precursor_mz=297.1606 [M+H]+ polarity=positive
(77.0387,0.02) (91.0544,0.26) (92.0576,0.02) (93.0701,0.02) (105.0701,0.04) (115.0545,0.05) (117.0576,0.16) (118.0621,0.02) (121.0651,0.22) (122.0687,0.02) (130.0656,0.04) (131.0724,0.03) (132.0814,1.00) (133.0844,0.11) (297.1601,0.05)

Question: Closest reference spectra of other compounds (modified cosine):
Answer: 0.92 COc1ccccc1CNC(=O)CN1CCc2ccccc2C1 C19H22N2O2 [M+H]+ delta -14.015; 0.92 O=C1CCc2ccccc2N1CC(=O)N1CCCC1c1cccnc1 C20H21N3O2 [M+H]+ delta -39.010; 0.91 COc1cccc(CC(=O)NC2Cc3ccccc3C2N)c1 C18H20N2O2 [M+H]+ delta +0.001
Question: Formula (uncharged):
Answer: C18H20N2O2
Question: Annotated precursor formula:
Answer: C18H21N2O2+
Question: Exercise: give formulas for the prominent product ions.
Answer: 132.0814 C9H10N+; 130.0656 C9H8N+; 121.0651 C8H9O+; 117.0576 C8H7N+; 115.0545 C9H7+; 105.0701 C8H9+; 91.0544 C7H7+
Question: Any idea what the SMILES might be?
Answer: COc1ccccc1CNC(=O)CN1CCc2ccccc21
Question: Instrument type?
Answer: Bruker timsTOF Pro 2
Question: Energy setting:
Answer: stepped 20/40/60 eV
Question: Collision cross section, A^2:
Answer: 173.8
